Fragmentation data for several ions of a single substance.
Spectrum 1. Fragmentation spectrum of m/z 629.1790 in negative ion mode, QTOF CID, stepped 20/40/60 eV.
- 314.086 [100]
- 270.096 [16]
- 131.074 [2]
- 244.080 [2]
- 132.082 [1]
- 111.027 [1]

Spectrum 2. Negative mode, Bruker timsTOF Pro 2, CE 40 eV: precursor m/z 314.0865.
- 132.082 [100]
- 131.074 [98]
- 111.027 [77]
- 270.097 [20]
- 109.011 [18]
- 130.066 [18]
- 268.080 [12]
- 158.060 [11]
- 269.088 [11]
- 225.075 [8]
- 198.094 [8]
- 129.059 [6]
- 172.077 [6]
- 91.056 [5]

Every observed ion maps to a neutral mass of 315.0931 from 629.1790 as [2M-H]-, 315.0938 from 314.0865 as [M-H]-.
Which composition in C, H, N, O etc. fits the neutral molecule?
C17H17NO3S
Interpreted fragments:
from the [M-H]- precursor, 270.097 C16H16NOS-, 132.082 C9H10N-, 131.074 C9H9N-, 111.027 C6H7S-, 109.011 C6H5S-
Structure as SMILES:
O=C(CCc1cccs1)Nc1ccc(C2CC2C(=O)O)cc1
